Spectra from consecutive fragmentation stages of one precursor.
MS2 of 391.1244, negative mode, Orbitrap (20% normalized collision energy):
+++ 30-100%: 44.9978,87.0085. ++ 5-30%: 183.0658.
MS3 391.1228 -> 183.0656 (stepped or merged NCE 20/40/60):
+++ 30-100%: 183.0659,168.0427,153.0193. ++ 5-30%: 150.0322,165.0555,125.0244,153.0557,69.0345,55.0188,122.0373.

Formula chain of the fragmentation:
C16H23O11- -(C7H12O7)-> C9H11O4-
Adduct: [M+HCOO]-
Formula: C15H22O9
Name: 2-[(4-hydroxy-3,5-dimethoxyphenyl)methoxy]-6-(hydroxymethyl)oxane-3,4,5-triol
Smiles: c1c(COC2OC(CO)C(O)C(O)C2O)cc(OC)c(O)c1OC
